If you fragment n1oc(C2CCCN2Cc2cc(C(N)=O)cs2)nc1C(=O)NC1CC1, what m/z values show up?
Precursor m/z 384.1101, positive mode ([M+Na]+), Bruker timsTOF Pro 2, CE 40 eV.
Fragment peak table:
113.0059	6 (C5H5OS+)
140.0168	100 (C6H6NOS+)
142.0143	7
161.9997	4 (C8H4NOS+)
209.0751	16 (C10H13N2OS+)
Ion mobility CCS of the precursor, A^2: 184.4
